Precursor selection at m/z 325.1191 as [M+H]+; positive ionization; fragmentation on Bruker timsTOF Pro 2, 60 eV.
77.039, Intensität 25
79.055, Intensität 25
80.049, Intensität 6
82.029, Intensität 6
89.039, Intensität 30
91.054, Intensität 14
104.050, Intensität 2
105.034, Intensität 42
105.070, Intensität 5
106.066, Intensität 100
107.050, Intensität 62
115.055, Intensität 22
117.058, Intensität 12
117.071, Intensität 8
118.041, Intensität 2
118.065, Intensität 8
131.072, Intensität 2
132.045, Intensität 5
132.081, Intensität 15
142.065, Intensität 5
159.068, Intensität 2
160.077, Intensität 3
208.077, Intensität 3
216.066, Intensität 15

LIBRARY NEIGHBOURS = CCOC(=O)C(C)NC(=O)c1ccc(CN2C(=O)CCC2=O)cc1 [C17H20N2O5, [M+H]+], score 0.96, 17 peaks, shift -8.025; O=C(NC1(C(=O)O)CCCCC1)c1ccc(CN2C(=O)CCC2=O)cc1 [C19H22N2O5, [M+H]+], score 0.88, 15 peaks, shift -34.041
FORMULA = C18H16N2O4
DIAGNOSTIC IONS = 105.034 = benzoyl, 91.054 = benzyl/tropylium, 77.039 = phenyl
SMILES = O=C(Nc1ccccc1O)c1ccc(CN2C(=O)CCC2=O)cc1
